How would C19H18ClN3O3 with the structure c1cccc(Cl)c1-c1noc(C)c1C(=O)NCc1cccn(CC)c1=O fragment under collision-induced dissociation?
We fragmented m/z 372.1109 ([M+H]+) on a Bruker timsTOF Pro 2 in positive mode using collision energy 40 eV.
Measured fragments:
> 30 % at m/z 108.0448; 136.0761.
5–30 % at m/z 80.0502; 178.0060.
≤ 5 % at m/z 124.0760.
CCS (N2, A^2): 182.9
